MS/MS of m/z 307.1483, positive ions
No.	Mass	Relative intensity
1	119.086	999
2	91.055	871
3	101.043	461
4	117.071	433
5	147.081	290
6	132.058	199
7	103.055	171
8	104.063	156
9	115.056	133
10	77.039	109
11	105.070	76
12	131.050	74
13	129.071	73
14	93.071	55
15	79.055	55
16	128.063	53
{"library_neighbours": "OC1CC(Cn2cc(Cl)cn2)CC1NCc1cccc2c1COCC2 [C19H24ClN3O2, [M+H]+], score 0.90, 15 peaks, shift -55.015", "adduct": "[M+H]+", "formula": "C16H22N2O2S", "smiles": "Cc1cccc2c1OCCC2NC(=O)NCC1CCCS1", "instrument": "Bruker timsTOF Pro 2", "collision_energy": "60 eV", "ccs": "170.1"}
